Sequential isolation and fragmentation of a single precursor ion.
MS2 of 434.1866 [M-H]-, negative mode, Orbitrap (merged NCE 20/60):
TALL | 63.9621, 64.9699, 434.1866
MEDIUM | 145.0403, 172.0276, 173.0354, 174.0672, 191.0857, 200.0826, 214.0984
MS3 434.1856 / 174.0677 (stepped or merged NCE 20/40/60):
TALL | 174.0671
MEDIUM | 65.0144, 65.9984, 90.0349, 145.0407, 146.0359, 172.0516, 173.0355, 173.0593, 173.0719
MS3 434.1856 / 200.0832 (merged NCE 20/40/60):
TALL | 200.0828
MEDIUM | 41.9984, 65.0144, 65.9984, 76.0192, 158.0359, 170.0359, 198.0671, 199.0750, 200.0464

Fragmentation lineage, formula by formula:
C20H28N5O4S-, minus C11H20N2O3S gives C9H8N3O-
C20H28N5O4S-, minus C9H18N2O3S gives C11H10N3O-
{"formula": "C20H29N5O4S", "name": "1-({2-METHYL-5-[4-(PYRROLIDINE-1-CARBONYL)-1H-PYRAZOL-5-YL]FURAN-3-YL}SULFONYL)-4-PROPYLPIPERAZINE", "smiles": "CCCN1CCN(S(=O)(=O)c2cc(-c3[nH]ncc3C(=O)N3CCCC3)oc2C)CC1"}
